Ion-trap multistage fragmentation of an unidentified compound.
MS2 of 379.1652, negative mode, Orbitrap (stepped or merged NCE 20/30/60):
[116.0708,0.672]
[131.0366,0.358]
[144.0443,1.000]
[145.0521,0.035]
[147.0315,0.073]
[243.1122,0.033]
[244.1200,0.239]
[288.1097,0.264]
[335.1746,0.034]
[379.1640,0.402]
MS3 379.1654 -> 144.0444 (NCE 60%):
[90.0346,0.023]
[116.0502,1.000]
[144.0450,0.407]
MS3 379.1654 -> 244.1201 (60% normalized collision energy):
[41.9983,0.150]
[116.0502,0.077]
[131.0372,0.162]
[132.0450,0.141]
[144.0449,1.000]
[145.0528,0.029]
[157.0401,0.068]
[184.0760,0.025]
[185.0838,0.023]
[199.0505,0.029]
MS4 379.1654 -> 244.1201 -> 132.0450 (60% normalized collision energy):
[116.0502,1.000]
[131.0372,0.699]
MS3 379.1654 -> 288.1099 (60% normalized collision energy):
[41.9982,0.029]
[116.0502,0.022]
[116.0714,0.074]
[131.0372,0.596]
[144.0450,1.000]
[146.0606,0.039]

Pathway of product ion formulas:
C22H23N2O4- -(C13H17NO3)-> C9H6NO-
C22H23N2O4- -(C8H7O2)-> C14H16N2O2- -(C6H10NO)-> C8H6NO-
C22H23N2O4- -(C7H7)-> C15H16N2O4-
Precursor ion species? [M-H]-
Elemental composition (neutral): C22H24N2O4
Tentative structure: CC(C)C(NC(=O)Cn1ccc2cc(OCc3ccccc3)ccc21)C(=O)O
